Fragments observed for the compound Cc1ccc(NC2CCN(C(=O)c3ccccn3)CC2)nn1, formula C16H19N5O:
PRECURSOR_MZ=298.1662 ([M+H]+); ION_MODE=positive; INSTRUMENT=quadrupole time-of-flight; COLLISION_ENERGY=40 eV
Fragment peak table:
Ion m/z: 78.0344 80.0502 96.0452 106.0293 110.0718 122.0718 135.0557 148.0877 160.0761 189.1030 197.0826 215.0936 219.1245
Intensity: 100 3 3 66 21 3 20 4 2 13 3 7 3
annotation: [C5H4N+] [C5H6N+] [C5H6NO+] [C6H4NO+] [C5H8N3+] [C6H8N3+] [C7H7N2O+] [C8H10N3+] [C10H10NO+] [C11H13N2O+] - - [C11H15N4O+]
